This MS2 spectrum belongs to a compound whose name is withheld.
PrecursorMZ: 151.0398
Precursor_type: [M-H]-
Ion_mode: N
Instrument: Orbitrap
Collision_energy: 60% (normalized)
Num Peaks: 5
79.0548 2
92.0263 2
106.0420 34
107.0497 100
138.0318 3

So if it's [M-H]-, the molecule itself is 151.0398 + 1.0073 = 152.0471 Da.
My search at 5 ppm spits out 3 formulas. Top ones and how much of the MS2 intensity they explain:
C6H10F2S -0.3 ppm, 3%
C8H8O3 -1.8 ppm, 100%
C3H9ClN4O +3.9 ppm, 1%
Note: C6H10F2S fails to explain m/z 107.0497, but C8H8O3 accounts for it as C7H7O-.
Selected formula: C8H8O3 (error -1.8 ppm, RDBE 5).
Fragment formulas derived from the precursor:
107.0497 C7H7O-, loss of carbon dioxide (CO2)
106.0420 C7H6O-, loss of CHO2
These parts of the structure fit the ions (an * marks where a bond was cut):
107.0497 *c1cccc(C)c1O
106.0420 *c1cccc(C)c1O
The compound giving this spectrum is 3-Methylsalicylic acid, C8H8O3, SMILES Cc1cccc(C(=O)O)c1O.
Top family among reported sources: Rutaceae
